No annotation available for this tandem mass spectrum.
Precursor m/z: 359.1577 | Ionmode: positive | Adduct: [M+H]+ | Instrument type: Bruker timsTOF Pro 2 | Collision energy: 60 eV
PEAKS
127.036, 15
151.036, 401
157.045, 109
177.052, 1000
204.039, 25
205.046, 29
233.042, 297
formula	C20H20F2N2O2
smiles	O=C(c1ccc(Oc2ccc(F)cc2F)cc1)N1C2CCNCC1CC2
